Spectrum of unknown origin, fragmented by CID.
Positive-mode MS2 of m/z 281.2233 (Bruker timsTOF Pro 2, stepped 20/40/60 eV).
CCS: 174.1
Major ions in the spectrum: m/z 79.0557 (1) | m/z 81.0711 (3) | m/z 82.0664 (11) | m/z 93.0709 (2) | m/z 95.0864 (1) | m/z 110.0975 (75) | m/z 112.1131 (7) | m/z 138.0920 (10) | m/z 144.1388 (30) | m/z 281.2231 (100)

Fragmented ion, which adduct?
[M+H]+
Give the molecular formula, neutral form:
C16H28N2O2
Give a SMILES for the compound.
COCCC1CCN(C(=O)C23CCCC2NCC3)CC1
